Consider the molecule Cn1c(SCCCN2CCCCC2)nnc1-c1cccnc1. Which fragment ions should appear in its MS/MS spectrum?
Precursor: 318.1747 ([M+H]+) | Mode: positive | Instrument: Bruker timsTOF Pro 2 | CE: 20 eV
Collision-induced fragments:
strong (>30%): 126.128 [C8H16N+] 318.175 [C16H24N5S+]
medium (5-30%): 98.097 [C6H12N+] 233.086 [C11H13N4S+]
weak (<5%): 158.101 [C8H16NS+]
